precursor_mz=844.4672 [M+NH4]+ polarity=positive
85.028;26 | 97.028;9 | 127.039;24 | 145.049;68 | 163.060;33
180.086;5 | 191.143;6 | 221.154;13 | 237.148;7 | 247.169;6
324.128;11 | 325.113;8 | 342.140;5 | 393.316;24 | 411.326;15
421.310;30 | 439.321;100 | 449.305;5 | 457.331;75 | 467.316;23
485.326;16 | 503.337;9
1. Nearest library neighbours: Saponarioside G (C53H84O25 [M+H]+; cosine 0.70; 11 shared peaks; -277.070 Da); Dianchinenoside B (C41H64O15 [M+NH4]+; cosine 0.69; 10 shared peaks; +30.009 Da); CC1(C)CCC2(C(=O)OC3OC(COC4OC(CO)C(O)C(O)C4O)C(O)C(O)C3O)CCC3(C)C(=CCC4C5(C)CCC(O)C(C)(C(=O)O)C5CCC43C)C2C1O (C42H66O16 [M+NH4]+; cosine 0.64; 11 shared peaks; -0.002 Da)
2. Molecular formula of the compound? C42H66O16
3. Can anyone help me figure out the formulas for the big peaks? 457.331 C29H45O4+, 439.321 C29H43O3+, 421.310 C29H41O2+, 163.060 C6H11O5+, 145.049 C6H9O4+
4. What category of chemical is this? Terpene glycosides
5. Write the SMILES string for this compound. C1CC(O)C(C)(C(=O)O)C2CCC3(C)C(CC=C4C5C(C(=O)OC6OC(COC7OC(CO)C(O)C(O)C7O)C(O)C(O)C6O)(CCC(C)C5(C)O)CCC43C)C12C
6. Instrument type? Orbitrap ID-X
7. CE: 20% (normalized)
